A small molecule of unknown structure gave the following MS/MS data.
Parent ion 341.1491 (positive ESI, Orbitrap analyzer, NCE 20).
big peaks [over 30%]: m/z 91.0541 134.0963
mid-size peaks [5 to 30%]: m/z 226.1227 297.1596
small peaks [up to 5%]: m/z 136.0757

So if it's [M+H]+, the molecule itself is 341.1491 - 1.0073 = 340.1418 Da.
Within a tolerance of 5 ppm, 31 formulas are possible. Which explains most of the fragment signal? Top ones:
C9H18F2N8O4 -0.2 ppm, 100%
C19H20N2O4 -1.4 ppm, 100%
C10H22FN6O4P -1.7 ppm, 100%
Rather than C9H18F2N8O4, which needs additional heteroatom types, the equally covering C19H20N2O4 is selected (-1.4 ppm, RDBE 11).
Here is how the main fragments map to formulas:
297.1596 C18H21N2O2+, loss of carbon dioxide (CO2)
136.0757 C8H10NO+, loss of C11H11NO3
134.0963 C9H12N+, loss of C10H9NO4
91.0541 C7H7+, loss of C12H14N2O4; benzyl/tropylium
Interpreted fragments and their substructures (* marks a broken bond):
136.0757 *NCC(=O)c1ccccc1
91.0541 *Cc1ccccc1
These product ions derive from CC(NC(=O)OCc1ccccc1)C(=O)NCC(=O)c1ccccc1, molecular formula C19H20N2O4.
